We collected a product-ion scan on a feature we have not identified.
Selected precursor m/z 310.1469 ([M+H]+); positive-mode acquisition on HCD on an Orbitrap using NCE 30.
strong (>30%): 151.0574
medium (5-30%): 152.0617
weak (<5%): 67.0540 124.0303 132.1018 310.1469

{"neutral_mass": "309.1399", "fragments": "151.0574 C9H11S+, 132.1018 C6H14NO2+", "formula": "C16H23NO3S", "rdbe": "6", "smiles": "CN(CC1COCCO1)C(=O)C1(c2cccs2)CCCC1"}
